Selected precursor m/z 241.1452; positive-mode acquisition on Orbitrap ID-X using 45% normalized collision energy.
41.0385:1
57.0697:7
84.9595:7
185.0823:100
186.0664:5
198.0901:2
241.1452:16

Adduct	[M+H]+
Neutral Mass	240.1375
Formula	C14H16N4
Smiles	CC(C)Cn1cnc2c(N)nc3ccccc3c21
Name	Imiquimod
